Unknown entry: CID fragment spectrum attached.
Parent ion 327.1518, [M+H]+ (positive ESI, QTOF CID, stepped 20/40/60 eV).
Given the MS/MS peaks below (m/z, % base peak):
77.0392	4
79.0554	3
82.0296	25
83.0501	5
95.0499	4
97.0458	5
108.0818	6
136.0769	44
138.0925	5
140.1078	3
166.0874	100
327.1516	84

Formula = C16H20F2N2O3
Smiles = Cc1cc(C2(C(=O)NC3CC4C(C3)C4(F)F)CCOCC2)on1
Name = N-{6,6-difluorobicyclo[3.1.0]hexan-3-yl}-4-(3-methyl-1,2-oxazol-5-yl)oxane-4-carboxamide
